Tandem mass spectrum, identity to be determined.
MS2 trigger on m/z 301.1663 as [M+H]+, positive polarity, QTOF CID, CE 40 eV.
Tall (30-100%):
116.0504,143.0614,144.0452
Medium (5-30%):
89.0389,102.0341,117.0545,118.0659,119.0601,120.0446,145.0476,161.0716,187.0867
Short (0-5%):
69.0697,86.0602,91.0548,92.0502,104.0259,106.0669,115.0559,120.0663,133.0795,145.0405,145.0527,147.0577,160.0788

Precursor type [M+H]+; M(neutral) = 301.1663 - 1.0073 = 300.1590 Da.
There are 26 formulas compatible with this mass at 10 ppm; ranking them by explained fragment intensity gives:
C16H20N4O2 +1.3 ppm, 97%
C9H17FN10O +6.5 ppm, 59%
C9H20N10S -1.0 ppm, 51%
C8H24N6O4S +3.5 ppm, 47%
C14H19F3N4 +9.5 ppm, 47%
Formula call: C16H20N4O2 | +1.3 ppm | RDBE 9
Explained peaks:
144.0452 C9H6NO+, loss of C7H15N3O
120.0446 C7H6NO+, loss of C9H15N3O
118.0659 C8H8N+, loss of C8H13N3O2
116.0504 C8H6N+, loss of C8H15N3O2
102.0341 C7H4N+, loss of C9H17N3O2
92.0502 C6H6N+, loss of C10H15N3O2
89.0389 C7H5+, loss of C9H16N4O2
Identified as O=C(NCCOC1CCCC1)c1ccccc1-n1ccnn1 (molecular formula C16H20N4O2).
